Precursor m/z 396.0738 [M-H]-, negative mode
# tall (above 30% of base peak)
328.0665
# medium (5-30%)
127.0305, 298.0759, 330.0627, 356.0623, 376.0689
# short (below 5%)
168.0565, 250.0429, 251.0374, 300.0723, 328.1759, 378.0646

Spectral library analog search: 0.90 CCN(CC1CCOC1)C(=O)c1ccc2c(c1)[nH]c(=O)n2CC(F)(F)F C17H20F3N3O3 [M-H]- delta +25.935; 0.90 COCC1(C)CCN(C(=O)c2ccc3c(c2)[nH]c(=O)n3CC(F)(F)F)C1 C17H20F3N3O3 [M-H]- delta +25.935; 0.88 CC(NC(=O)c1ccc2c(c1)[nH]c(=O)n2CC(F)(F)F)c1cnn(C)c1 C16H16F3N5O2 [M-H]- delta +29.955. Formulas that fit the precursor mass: C14H16F4N3O4P (-1.0 ppm), C13H21ClN3O7P (+1.3 ppm), C18H15ClF3N3O2 (+1.5 ppm), C12H22ClF2NO7S (+9.4 ppm), C11H22F2NO8PS (+9.8 ppm); 186 CHNOPSFCl formulas within 10 ppm. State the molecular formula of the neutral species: C18H15ClF3N3O2. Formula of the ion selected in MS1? C18H14ClF3N3O2-. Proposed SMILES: CN(Cc1ccccc1Cl)C(=O)c1ccc2c(c1)[nH]c(=O)n2CC(F)(F)F. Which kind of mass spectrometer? Bruker timsTOF Pro 2. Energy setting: 40 eV. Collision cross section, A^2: 192.6.
